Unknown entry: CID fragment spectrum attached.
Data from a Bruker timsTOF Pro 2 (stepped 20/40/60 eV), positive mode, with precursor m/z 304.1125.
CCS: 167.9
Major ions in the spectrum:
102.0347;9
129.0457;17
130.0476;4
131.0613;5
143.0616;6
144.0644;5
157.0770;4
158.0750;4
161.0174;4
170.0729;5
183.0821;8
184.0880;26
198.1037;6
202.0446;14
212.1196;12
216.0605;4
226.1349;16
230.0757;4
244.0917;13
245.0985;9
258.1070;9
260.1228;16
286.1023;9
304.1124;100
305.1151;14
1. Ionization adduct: [M+H]+
2. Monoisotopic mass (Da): 303.1041
3. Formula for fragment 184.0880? C11H10N3+
4. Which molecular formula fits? C15H17N3O2S
5. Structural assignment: n1c(N2CCCCC2)c(SCC(=O)O)nc2ccccc12
6. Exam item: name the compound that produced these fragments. 2-{[3-(piperidin-1-yl)quinoxalin-2-yl]sulfanyl}acetic acid
